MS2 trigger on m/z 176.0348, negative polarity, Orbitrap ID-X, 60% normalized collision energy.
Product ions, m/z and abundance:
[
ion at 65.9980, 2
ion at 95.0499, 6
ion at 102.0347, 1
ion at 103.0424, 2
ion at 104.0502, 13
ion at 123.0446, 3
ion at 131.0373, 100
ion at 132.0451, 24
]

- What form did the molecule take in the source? [M-H]-
- Fragment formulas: 132.0451 C8H6NO-; 131.0373 C8H5NO-; 104.0502 C7H6N-
- What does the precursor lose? CO2 (carbon dioxide) to 132.0451
- Give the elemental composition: C9H7NO3
- Which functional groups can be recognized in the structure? carboxylic acid; phenol; benzene ring; indole
- Canonical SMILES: O=C(O)c1c[nH]c2cc(O)ccc12
